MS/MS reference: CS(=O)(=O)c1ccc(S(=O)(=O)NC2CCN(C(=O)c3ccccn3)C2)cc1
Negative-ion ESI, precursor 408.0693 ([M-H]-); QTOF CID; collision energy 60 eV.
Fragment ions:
LARGE [> 30 %]: 155.004 [C6H5NO2S-]; 155.017 [C7H7O2S-]; 107.037 [C6H5NO-]; 171.012; 237.091; 91.043; 139.994; 170.029 [C7H8NO2S-]; 170.060; 156.012 [C6H6NO2S-]; 223.055 [C10H11N2O2S-]
MEDIUM [5–30 %]: 147.069 [C9H9NO-]; 155.989; 195.035; 135.056 [C7H7N2O-]; 133.041 [C7H5N2O-]
